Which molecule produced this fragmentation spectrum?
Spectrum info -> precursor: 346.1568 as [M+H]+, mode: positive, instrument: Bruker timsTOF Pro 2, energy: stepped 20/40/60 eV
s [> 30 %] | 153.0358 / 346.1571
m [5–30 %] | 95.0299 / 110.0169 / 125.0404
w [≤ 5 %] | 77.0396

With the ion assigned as [M+H]+, the free molecule has mass 346.1568 - 1.0073 = 345.1495.
Mass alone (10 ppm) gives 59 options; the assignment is C18H20FN3O3, error +1.9 ppm, RDBE 10.
Fragment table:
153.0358 C8H6FO2+, loss of C10H15N3O
125.0404 C7H6FO+, loss of C11H15N3O2
95.0299 C6H4F+, loss of C12H17N3O3
Each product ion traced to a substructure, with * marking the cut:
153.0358 *C(=O)c1cccc(OC)c1F
125.0404 *c1cccc(OC)c1F
95.0299 *c1cccc(*)c1F
What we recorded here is 2-[(3aR,6aR)-2-(2-fluoro-3-methoxybenzoyl)-octahydrocyclopenta[c]pyrrol-3a-yl]-5-methyl-1,3,4-oxadiazole, with formula C18H20FN3O3 and SMILES COc1cccc(C(=O)N2CC3CCCC3(c3nnc(C)o3)C2)c1F.
